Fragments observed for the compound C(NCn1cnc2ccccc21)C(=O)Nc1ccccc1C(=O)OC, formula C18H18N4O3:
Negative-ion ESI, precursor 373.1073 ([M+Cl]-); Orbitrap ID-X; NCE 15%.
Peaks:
+++ (over 30%): m/z 186.0663 / 305.1034 [C17H13N4O2-] / 337.1296 [C18H17N4O3-] / 150.0553
+ (up to 5%): m/z 373.1061
